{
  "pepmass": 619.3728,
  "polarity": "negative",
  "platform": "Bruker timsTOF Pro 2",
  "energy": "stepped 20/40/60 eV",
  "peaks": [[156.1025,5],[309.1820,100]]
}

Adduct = [2M-H]-
Formula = C16H26N2O4
Name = 3-{1-[2-(2-oxoazepan-1-yl)acetyl]piperidin-4-yl}propanoic acid
Smiles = C(CC(=O)O)C1CCN(C(=O)CN2CCCCCC2=O)CC1
